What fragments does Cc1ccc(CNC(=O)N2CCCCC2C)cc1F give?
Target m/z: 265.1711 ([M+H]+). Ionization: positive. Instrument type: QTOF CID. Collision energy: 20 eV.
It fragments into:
265.172, 0.89 C15H22FN2O+
126.092, 0.45 C7H12NO+
123.061, 0.16 C8H8F+
100.113, 1.00 C6H14N+
98.097, 0.03 C6H12N+
83.086, 0.05 C6H11+
